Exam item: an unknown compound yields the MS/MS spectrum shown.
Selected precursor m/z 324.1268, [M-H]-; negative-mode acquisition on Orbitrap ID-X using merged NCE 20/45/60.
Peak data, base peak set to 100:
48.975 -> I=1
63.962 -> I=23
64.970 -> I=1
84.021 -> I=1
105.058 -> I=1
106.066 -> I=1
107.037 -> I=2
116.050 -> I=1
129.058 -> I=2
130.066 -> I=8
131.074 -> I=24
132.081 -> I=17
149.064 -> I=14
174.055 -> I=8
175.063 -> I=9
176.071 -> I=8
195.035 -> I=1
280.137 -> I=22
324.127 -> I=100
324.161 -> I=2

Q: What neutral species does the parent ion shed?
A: CO2 (carbon dioxide) to 280.137
Q: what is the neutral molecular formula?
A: C16H23NO4S
Q: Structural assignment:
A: CC(C)(C)CCS(=O)(=O)Nc1ccc(C2CC2C(=O)O)cc1
